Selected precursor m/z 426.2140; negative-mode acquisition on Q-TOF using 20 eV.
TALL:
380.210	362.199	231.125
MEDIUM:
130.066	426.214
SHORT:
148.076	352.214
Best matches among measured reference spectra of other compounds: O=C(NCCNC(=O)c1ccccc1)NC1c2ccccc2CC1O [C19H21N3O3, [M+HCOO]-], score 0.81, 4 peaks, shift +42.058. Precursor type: [M+HCOO]-. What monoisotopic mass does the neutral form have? 381.2165. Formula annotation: C21H27N5O2. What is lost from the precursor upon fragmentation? CH2O2 (formic acid from the adduct) to 380.210. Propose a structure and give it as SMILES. CN1CCN(c2ncccc2CNC(=O)NC2c3ccccc3CC2O)CC1. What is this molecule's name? 3-[(1S,2R)-2-hydroxy-2,3-dihydro-1H-inden-1-yl]-1-{[2-(4-methylpiperazin-1-yl)pyridin-3-yl]methyl}urea.
